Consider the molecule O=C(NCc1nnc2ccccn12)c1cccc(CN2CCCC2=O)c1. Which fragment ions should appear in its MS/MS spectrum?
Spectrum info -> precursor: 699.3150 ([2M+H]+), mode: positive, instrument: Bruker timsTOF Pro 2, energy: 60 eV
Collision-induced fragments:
350.162 47 C19H20N5O2+
203.095 4
202.086 100 C12H12NO2+
132.057 65 C7H6N3+
120.057 16 C6H6N3+
120.051 8
119.050 8 C8H7O+
78.036 5 C5H4N+
Collision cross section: 248.3
